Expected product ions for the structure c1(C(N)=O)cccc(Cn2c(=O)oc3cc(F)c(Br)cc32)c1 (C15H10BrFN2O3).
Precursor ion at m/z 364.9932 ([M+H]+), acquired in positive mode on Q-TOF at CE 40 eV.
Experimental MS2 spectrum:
mz,intensity,formula
89.039,30,
90.047,95,
106.064,6,C7H8N+
118.042,100,
134.061,65,C8H8NO+
197.057,10,
212.055,5,
213.057,7,
213.061,5,
240.046,22,C14H7FNO2+
301.965,7,
321.971,6,
347.970,41,C15H8BrFNO3+
CCS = 177.9
